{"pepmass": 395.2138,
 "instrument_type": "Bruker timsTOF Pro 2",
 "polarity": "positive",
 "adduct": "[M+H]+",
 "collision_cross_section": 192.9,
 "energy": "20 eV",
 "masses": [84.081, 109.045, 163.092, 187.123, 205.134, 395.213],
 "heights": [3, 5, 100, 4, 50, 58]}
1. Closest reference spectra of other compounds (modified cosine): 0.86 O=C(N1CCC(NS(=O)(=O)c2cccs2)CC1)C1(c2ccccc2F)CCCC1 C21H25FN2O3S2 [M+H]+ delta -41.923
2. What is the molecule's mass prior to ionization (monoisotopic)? 394.2057
3. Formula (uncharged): C24H27FN2O2
4. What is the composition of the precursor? C24H28FN2O2+
5. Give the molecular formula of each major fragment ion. 205.134 C12H17N2O+; 187.123 C12H15N2+; 163.092 C11H12F+; 109.045 C7H6F+; 84.081 C5H10N+
6. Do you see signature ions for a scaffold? 109.045 = fluorobenzyl, 84.081 = tetrahydropyridinium (piperidine type)
7. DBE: 12
8. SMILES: N1(C(=O)C2(c3cccc(F)c3)CCCC2)CCC(NC(=O)c2ccccc2)CC1
